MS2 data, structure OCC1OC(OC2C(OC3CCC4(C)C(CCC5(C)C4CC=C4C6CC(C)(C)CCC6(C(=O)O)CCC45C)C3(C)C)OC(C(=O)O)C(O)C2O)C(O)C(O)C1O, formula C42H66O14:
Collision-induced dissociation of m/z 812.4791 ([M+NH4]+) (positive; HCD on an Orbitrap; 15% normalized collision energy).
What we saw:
145.0488:6[C6H9O4+] 159.0281:2[C6H7O5+] 163.0596:7[C6H11O5+] 191.1788:12[C14H23+] 203.1790:3[C15H23+] 205.1943:6[C15H25+] 247.1685:10[C16H23O2+] 321.0814:9[C12H17O10+] 393.3500:5[C29H45+] 439.3566:100[C30H47O2+]
